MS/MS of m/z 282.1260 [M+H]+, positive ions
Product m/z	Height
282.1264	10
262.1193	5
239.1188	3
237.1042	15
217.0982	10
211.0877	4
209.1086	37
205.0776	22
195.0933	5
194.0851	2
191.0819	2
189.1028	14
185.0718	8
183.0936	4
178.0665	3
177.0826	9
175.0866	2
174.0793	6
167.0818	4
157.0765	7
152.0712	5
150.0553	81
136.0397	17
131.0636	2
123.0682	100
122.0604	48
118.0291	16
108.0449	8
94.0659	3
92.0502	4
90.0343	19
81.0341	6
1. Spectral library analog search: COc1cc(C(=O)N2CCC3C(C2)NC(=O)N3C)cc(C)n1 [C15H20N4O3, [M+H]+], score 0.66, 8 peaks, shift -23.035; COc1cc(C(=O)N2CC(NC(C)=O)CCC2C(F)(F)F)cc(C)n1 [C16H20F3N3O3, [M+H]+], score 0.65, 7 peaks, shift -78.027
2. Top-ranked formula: C13H16FN3O3
3. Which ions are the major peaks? 209.1086 C11H14FN2O+, 205.0776 C11H10FN2O+, 150.0553 C8H8NO2+, 136.0397 C7H6NO2+, 123.0682 C7H9NO+, 122.0604 C7H8NO+, 118.0291 C7H4NO+, 90.0343 C6H4N+
4. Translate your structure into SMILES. COc1cc(C(=O)N2CC(F)CC2C(N)=O)cc(C)n1
5. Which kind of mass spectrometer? Bruker timsTOF Pro 2
6. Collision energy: 40 eV
